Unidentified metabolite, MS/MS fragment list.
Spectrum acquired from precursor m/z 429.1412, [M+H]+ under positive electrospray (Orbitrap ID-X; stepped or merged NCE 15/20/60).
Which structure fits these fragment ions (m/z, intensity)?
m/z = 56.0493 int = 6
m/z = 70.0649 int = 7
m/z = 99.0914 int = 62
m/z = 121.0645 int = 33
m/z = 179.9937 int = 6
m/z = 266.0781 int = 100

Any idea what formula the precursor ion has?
C21H25N4O2S2+
Annotate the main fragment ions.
266.0781 C12H16N3S2+; 121.0645 C8H9O+; 99.0914 C5H11N2+
Neutral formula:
C21H24N4O2S2
Calculate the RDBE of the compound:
12
Contained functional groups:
methoxy, tertiary amine, urea, benzene ring, piperazine, thiophene, thiazole
SMILES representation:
COc1ccc(CNC(=O)N2CCN(Cc3nc(-c4cccs4)cs3)CC2)cc1
